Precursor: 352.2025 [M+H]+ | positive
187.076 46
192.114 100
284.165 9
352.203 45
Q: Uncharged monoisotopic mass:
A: 351.1947
Q: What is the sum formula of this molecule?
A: C21H25N3O2
Q: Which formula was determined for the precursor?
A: C21H26N3O2+
Q: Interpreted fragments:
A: 284.165 C18H22NO2+, 192.114 C10H14N3O+, 187.076 C12H11O2+
Q: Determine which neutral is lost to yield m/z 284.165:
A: C3H4N2
Q: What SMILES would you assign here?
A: c1(C(=O)N2CCC(Cn3cccn3)CC2)oc2c(C)ccc(C)c2c1C
Q: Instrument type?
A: Bruker timsTOF Pro 2
Q: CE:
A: 20 eV
Q: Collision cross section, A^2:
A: 185.7
